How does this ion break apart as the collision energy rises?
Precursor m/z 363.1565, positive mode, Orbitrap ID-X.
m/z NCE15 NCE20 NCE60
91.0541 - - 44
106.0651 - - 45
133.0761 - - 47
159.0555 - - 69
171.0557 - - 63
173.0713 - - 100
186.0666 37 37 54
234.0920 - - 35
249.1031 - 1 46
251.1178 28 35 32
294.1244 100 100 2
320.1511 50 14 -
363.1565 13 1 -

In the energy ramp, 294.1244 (C17H16N3O2+) starts as the base peak and 173.0713 (C10H9N2O+) ends as it.
Which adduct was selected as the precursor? [M+H]+. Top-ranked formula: C19H18N6O2. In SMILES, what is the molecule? NC(=O)N1CCc2cc(NC(=O)c3ccccc3Cn3cncn3)ccc21.
